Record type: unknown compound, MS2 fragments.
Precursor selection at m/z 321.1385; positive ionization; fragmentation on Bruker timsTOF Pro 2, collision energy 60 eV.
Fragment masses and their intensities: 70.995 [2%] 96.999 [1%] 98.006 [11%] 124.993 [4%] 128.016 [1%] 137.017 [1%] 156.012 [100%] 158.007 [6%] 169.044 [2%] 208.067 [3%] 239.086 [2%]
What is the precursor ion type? [M+H]+. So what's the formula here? C15H20N4O2S. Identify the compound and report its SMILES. COCc1nc(C(=O)N2CCCC2Cn2cc(C)cn2)cs1.
